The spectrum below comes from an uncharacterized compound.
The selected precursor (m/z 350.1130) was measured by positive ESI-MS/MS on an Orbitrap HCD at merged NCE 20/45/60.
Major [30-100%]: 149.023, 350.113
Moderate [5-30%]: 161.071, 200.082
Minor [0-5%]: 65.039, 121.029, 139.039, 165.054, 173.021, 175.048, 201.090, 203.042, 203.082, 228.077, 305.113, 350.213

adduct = [M+H]+
formula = C19H15N3O4
smiles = Cn1nc(-c2ccc(NC(=O)c3ccc4c(c3)OCO4)cc2)ccc1=O
